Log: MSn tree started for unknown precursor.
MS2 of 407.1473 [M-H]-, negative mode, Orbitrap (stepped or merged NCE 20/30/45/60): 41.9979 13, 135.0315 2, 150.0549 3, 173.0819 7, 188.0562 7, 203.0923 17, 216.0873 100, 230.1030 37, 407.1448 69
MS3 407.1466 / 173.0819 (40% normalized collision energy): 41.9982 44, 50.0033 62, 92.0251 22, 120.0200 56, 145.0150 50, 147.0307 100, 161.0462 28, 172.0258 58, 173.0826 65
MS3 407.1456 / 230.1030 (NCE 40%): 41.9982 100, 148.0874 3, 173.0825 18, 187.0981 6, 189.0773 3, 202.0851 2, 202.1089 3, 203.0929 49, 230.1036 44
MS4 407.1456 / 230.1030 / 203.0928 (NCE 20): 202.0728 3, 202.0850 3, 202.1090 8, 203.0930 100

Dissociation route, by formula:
C20H19N6O4-, minus C9H7NO3 gives C11H12N5O-, minus CHN gives C10H11N4O-
{"formula": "C20H20N6O4", "class": "Benzenoids > Benzene and substituted derivatives > Benzoic acids and derivatives", "smiles": "COC(=O)c1ccc(NC(=O)Cn2cnc3nc(N4CCCC4)ncc3c2=O)cc1"}
